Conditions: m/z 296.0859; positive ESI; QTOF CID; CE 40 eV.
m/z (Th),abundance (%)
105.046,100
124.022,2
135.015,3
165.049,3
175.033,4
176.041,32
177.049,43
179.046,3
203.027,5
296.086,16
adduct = [M+H]+
precursor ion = C16H14N3OS+
fragments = 203.027 C10H7N2OS+, 177.049 C9H9N2S+, 176.041 C9H8N2S+, 175.033 C9H7N2S+
formula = C16H13N3OS
smiles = c1cccc(NC(=O)c2sc(-c3ccncc3)nc2C)c1
